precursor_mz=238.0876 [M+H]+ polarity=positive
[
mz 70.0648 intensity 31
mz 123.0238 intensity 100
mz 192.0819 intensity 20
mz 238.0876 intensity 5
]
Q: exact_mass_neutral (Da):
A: 237.0801
Q: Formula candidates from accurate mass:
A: C12H12FNO3 (+0.9 ppm), C9H17Cl2N3 (+1.6 ppm), C8H11N7S (+2.8 ppm), C7H13ClFN5O (+4.5 ppm), C7H16ClN5S (-4.9 ppm); 7 CHNOPSFCl formulas within 5 ppm
Q: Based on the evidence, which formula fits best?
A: C12H12FNO3
Q: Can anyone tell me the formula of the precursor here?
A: C12H13FNO3+
Q: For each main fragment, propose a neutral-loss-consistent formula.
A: 192.0819 C11H11FNO+; 123.0238 C7H4FO+; 70.0648 C4H8N+
Q: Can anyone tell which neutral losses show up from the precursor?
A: CH2O2 (formic acid (or H2O + CO)) to 192.0819
Q: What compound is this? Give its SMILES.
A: O=C(O)C1CCCN1C(=O)c1ccc(F)cc1
Q: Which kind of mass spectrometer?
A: Orbitrap ID-X
Q: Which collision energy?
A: NCE 20
